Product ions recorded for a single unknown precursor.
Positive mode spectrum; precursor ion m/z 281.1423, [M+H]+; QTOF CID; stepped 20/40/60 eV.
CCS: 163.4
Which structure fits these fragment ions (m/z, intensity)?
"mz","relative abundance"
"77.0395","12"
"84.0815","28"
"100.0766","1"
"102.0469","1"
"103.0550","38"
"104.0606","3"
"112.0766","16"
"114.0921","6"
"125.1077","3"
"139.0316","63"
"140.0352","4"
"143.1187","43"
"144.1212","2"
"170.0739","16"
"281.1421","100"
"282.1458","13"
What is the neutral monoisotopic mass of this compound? 280.1342
Formula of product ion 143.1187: C7H15N2O+
What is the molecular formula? C15H21ClN2O
Ring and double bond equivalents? 6
Which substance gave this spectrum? N-[1-(2-chlorophenyl)ethyl]-N-methylpiperidine-3-carboxamide
Putative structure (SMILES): CC(c1ccccc1Cl)N(C)C(=O)C1CCCNC1
